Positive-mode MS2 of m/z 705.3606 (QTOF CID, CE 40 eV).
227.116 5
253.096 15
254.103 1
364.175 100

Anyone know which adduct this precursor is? [2M+Na]+. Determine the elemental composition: C18H23N5O2. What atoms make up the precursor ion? C36H46N10NaO4+. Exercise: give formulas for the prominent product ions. 364.175 C18H23N5NaO2+; 253.096 C13H14N2NaO2+; 227.116 C12H16N2NaO+. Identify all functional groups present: lactam; urea; benzene ring; pyrazole. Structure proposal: Cc1cc(NC(=O)NC(CN2CCCC2=O)c2ccccc2)n(C)n1.
